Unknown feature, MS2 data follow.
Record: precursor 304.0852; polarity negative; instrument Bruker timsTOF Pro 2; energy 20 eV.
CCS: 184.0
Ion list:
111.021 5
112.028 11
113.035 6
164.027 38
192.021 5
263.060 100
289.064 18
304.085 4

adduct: [M-H]-
neutral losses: CH3 (a methyl radical) to 289.064; C2H3N (acetonitrile) to 263.060
formula: C15H16ClN3O2
smiles: o1nc(C)c(NC(=O)NC2CCc3c(Cl)cccc32)c1C
